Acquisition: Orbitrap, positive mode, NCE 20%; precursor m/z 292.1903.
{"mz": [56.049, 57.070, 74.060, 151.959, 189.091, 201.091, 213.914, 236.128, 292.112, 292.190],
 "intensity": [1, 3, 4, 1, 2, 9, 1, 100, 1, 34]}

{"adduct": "[M+H]+", "neutral_mass": "291.1834", "precursor_ion": "C17H26NO3+", "fragments": "236.128 C13H18NO3+; 201.091 C13H13O2+; 74.060 C3H8NO+; 57.070 C4H9+", "neutral_losses": "C4H8 (butene) to 236.128", "diagnostic_ions": "57.070 = butyl cation", "formula": "C17H25NO3", "rdbe": "6", "class": "Benzenoids > Tetralins", "groups": "ketone; alcohol; secondary amine; benzene ring", "name": "Levobunolol", "smiles": "CC(C)(C)NCC(O)COc1cccc2c1CCCC2=O"}
